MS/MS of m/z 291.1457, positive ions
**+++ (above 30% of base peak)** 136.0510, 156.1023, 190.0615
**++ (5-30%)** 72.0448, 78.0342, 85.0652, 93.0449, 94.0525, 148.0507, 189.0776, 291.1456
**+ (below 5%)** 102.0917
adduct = [M+H]+
candidate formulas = C14H18N4O3 (+1.8 ppm), C10H22F3N2O2P (+4.6 ppm), C8H20F2N4O5 (-6.0 ppm), C14H21ClF2N2 (+7.9 ppm); 18 CHNOPSFCl formulas within 10 ppm
formula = C14H18N4O3
groups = amide; pyridine
smiles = CC1(NC(=O)CCn2nc3ccccn3c2=O)CCOC1
name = N-(3-methyloxolan-3-yl)-3-{3-oxo-2H,3H-[1,2,4]triazolo[4,3-a]pyridin-2-yl}propanamide
instrument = Bruker timsTOF Pro 2
collision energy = 20/40/60 eV combined
ccs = 166.7
